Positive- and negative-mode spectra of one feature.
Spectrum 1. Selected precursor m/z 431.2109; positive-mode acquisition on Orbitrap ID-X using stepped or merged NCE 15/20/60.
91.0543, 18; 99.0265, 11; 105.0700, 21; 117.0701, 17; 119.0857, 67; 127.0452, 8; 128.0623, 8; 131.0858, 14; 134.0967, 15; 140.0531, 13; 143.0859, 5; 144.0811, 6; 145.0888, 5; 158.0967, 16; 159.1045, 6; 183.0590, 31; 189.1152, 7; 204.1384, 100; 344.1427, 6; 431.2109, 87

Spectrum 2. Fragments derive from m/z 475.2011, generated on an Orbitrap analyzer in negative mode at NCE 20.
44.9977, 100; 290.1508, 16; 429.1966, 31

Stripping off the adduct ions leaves 430.2036 from 431.2109 as [M+H]+, 430.2029 from 475.2011 as [M+HCOO]-.
Provide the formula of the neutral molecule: C22H30N4O3S. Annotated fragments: from the [M+H]+ precursor, 204.1384 C13H18NO+, 183.0590 C8H11N2OS+, 119.0857 C9H11+, 105.0700 C8H9+, 91.0543 C7H7+. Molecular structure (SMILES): Cc1ccc(C(CN2CCOCC2)NC(=O)C(=O)NCCc2sc(C)nc2C)cc1.
